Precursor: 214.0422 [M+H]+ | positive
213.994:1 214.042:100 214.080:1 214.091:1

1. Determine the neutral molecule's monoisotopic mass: 213.0350
2. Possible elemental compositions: C8H5F2N3O2 (-0.3 ppm), C13H8ClN (+1.9 ppm), C9H9FNO2P (-2.7 ppm), C10H9ClFNO (-3.5 ppm), C5H12ClN3O2S (+4.9 ppm)
3. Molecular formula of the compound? C8H5F2N3O2
4. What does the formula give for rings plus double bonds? 7
5. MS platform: Orbitrap ID-X
6. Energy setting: NCE 20
